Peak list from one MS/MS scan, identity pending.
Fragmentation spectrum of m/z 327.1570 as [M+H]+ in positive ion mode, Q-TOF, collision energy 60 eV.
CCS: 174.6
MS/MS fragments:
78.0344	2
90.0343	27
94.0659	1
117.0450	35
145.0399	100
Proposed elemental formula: C16H18N6O2. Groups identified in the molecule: amide; methoxy; pyridine; pyrrolidine; pyrazole. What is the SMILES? COC1CN(C(=O)c2cnn3ccccc23)CC1c1cn(C)nn1.
